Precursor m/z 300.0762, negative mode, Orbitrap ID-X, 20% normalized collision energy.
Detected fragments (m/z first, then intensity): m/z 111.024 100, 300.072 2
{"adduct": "[M-H]-", "candidate_formulas": "C13H11F4N3O (-1.2 ppm), C10H12FN5O5 (+4.1 ppm), C11H21Cl2NO4 (-4.3 ppm), C7H17Cl2N7O2 (+4.6 ppm), C10H21ClFN3S2 (-4.9 ppm); 25 CHNOPSFCl formulas within 5 ppm", "formula": "C13H11F4N3O", "name": "N-[2-(4-fluorophenoxy)ethyl]-6-(trifluoromethyl)pyrimidin-4-amine", "smiles": "Fc1ccc(OCCNc2cc(C(F)(F)F)ncn2)cc1"}
